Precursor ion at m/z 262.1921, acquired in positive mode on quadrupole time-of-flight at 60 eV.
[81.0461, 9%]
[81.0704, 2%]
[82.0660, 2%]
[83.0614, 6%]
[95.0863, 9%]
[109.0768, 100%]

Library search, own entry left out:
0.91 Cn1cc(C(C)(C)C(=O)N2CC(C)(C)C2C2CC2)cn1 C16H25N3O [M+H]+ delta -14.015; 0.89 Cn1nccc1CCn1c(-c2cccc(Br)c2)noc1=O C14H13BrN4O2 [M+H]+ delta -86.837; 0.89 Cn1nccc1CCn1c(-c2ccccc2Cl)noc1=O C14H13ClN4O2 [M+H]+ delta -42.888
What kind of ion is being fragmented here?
[M+H]+
MolecularFormula:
C15H23N3O
Annotate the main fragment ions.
109.0768 C6H9N2+; 95.0863 C7H11+; 83.0614 C4H7N2+; 81.0461 C4H5N2+
2D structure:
CC(NC(=O)CC1CC2CCC1C2)c1nccn1C
